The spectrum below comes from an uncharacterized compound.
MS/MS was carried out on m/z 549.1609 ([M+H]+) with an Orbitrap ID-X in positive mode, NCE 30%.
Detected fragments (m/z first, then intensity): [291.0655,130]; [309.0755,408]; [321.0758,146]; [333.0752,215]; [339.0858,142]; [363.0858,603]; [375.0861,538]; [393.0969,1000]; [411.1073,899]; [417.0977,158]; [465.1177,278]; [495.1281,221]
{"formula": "C26H28O13", "smiles": "O=c1cc(-c2ccccc2)oc2c(C3OC(CO)C(O)C(O)C3O)c(O)c(C3OCC(O)C(O)C3O)c(O)c12", "name": "Chrysin 6-C-arabinoside 8-C-glucoside", "main_genus": "Scutellaria"}
